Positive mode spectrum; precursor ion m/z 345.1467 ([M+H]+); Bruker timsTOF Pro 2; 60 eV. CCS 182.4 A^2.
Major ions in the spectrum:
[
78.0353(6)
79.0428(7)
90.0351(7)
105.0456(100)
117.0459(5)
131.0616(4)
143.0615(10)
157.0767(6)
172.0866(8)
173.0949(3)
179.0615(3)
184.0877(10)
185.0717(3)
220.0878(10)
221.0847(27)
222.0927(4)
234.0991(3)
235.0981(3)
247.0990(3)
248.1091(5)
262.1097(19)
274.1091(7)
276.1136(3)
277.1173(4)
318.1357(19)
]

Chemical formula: C19H16N6O
Suggested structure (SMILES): Cc1nc(-c2cccnc2)nc(Oc2ccc(-n3cncn3)cc2)c1C
Name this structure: 4,5-dimethyl-2-(pyridin-3-yl)-6-[4-(1H-1,2,4-triazol-1-yl)phenoxy]pyrimidine
